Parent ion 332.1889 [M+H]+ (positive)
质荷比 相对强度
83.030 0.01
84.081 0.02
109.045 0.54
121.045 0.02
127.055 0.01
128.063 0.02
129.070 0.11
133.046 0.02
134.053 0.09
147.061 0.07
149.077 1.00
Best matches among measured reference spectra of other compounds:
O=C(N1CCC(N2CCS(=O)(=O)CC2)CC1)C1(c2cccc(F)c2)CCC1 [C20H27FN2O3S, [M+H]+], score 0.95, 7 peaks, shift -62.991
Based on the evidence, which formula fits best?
C17H22FN5O
Are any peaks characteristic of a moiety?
109.045 = fluorobenzyl
Propose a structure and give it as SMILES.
CC(C)c1nnnn1CC(=O)N(C)C(c1ccc(F)cc1)C1CC1
Instrument:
Bruker timsTOF Pro 2
Collision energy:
40 eV
CCS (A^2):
181.0
